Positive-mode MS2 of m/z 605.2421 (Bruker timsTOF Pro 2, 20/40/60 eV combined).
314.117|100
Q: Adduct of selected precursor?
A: [2M+Na]+
Q: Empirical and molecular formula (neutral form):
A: C16H18FNO3
Q: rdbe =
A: 8
